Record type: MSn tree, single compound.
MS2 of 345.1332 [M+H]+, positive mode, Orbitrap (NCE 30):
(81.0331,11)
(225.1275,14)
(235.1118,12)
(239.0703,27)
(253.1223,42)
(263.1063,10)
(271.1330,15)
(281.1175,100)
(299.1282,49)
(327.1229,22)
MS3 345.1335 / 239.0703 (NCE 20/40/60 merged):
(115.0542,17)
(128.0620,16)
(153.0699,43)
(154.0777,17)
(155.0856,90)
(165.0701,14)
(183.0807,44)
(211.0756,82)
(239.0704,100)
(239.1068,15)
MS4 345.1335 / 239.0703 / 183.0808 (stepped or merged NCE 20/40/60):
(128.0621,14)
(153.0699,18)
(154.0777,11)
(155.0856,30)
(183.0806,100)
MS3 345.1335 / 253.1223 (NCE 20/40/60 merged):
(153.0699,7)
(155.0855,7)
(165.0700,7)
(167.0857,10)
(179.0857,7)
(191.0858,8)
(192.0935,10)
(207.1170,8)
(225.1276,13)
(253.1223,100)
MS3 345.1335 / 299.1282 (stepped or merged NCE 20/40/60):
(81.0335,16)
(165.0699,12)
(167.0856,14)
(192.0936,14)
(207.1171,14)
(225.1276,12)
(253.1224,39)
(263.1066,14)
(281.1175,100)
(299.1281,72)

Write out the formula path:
C19H21O6+, minus C4H10O3 gives C15H11O3+, minus C2O2 gives C13H11O+
C19H21O6+, minus C2H4O4 gives C17H17O2+
C19H21O6+, minus CH2O2 gives C18H19O4+
1. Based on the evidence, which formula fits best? C19H20O6
2. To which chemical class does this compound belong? Organoheterocyclic compounds > Lactones > Gamma butyrolactones
3. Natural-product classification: Terpenoids / Diterpenoids
4. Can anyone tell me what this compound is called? Teucrin A
5. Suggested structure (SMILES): CC1C(O)C2OC(=O)C3=C2C(CCC3)C12CC(c1ccoc1)OC2=O
6. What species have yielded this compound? Teucrium chamaedrys, Teucrium divaricatum, Teucrium webbianum and others
